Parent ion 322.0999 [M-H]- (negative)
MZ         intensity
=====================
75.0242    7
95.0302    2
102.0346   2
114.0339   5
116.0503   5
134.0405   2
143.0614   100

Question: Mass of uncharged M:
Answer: 323.1070
Question: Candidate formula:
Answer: C18H14FN3O2
Question: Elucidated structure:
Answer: c1cccc(C(=O)NCC(=O)Nc2ccc3ncccc3c2)c1F
Question: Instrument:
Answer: Bruker timsTOF Pro 2
Question: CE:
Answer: 60 eV
Question: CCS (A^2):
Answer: 180.9
